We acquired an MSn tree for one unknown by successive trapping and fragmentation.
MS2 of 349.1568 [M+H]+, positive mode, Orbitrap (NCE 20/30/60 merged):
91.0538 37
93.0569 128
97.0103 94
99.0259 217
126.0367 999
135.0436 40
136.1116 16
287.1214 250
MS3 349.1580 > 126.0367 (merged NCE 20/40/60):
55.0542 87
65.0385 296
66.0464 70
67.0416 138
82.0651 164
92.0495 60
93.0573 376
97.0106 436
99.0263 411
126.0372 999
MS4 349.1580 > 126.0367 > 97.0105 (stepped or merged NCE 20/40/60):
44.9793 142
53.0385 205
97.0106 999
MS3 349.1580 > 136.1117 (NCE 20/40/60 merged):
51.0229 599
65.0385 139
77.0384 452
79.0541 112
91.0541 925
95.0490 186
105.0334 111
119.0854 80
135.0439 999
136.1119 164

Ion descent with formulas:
C18H25N2O3S+ -(C12H17NO3)-> C6H8NS+ -(CH3N)-> C5H5S+
C18H25N2O3S+ -(C9H11NO3S)-> C9H14N+
formula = C18H24N2O3S
smiles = O=C(NCCCc1ccccc1)NCC(OCCO)c1cccs1
